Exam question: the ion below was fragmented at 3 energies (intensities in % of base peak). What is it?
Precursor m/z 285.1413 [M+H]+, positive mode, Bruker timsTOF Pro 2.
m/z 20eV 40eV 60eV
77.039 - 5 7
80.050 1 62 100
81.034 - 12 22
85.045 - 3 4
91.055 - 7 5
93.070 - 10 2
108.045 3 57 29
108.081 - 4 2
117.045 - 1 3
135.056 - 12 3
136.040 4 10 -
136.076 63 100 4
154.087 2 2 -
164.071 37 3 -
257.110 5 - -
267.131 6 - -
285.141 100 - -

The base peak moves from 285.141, C14H19F2N2O2+, at the lowest energy to 80.050, C5H6N+, at the highest.
{"fragments": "164.071 C9H10NO2+, 136.076 C8H10NO+, 135.056 C7H7N2O+, 108.045 C6H6NO+, 81.034 C5H5O+, 80.050 C5H6N+", "formula": "C14H18F2N2O2", "smiles": "CCOc1cccc(CC(=O)NC2CCCC2(F)F)n1"}
